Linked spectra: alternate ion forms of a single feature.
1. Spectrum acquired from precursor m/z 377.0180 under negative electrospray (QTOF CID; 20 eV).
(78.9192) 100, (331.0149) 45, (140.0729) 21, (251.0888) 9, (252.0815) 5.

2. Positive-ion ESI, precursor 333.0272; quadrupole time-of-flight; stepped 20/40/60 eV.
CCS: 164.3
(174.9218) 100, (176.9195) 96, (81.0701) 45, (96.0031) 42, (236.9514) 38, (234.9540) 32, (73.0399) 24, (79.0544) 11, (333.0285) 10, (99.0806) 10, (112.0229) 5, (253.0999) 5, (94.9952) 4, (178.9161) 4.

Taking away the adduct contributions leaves 332.0198 from 377.0180 as [M+HCOO]-, 332.0199 from 333.0272 as [M+H]+.
Which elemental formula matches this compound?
C12H17BrN2O2S
Key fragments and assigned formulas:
from the [M+H]+ precursor, 234.9540 C6H8BrN2OS+; 174.9218 C5H4BrS+; 96.0031 C5H4S+; 81.0701 C6H9+; 73.0399 C2H5N2O+
Structural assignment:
CC(CO)(NC(=O)NCc1ccc(Br)s1)C1CC1
So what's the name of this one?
1-[(5-bromothiophen-2-yl)methyl]-3-(2-cyclopropyl-1-hydroxypropan-2-yl)urea
